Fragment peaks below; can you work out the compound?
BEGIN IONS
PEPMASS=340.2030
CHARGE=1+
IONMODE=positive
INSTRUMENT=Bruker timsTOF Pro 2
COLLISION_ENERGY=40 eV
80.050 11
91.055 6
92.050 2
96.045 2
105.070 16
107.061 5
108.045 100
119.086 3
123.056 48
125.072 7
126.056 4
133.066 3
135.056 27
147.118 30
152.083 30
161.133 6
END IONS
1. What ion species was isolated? [M+H]+
2. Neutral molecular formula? C20H25N3O2
3. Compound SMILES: CC(C)Cc1ccc(CCC(=O)N2CCc3nc[nH]c(=O)c3C2)cc1
